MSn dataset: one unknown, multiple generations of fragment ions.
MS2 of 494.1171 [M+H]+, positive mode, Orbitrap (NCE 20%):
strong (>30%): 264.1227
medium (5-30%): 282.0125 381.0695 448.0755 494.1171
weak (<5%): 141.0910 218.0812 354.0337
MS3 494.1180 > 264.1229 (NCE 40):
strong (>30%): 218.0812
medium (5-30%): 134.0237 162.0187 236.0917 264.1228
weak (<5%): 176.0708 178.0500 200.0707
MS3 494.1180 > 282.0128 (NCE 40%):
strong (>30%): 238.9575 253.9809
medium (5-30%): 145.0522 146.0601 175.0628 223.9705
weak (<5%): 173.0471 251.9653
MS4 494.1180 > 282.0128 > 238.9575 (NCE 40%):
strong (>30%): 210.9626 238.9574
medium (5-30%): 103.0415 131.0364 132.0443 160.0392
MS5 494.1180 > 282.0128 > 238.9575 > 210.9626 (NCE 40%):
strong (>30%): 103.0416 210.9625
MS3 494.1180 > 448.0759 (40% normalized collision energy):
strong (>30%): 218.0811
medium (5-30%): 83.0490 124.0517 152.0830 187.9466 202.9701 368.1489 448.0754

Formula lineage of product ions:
C23H29BrNO6+ -(C9H11BrO2)-> C14H18NO4+
C23H29BrNO6+ -(C11H16O4)-> C12H13BrNO2+ -(C3H7)-> C9H6BrNO2+ -(CO)-> C8H6BrNO+
C23H29BrNO6+ -(C2H6O)-> C21H23BrNO5+
formula	C23H28BrNO6
smiles	CCOC(=O)C1=C(N)OC2=C(C(=O)CC(C)(C)C2)C1c1cc(Br)c(OC)c(OCC)c1
